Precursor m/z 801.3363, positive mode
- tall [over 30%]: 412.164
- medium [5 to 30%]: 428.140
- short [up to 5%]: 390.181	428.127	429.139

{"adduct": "[2M+Na]+", "formula": "C23H23N3O3", "fragments": "412.164 C23H23N3NaO3+", "instrument": "Bruker timsTOF Pro 2", "collision_energy": "40 eV", "ccs": "279.5"}
